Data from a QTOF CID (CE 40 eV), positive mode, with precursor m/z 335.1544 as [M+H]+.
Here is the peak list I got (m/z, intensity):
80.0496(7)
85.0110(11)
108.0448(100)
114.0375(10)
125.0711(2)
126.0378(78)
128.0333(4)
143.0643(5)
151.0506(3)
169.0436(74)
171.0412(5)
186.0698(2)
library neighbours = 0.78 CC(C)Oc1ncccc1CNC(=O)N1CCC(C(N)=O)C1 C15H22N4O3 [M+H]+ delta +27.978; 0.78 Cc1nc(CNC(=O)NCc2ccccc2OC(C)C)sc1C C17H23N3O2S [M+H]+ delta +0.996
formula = C16H22N4O2S
fragments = 169.0436 C7H9N2OS+, 126.0378 C6H8NS+, 114.0375 C5H8NS+, 108.0448 C6H6NO+, 80.0496 C5H6N+
groups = urea, pyridine, thiazole
smiles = CCCOc1ncccc1CNC(=O)NCc1sc(C)nc1C
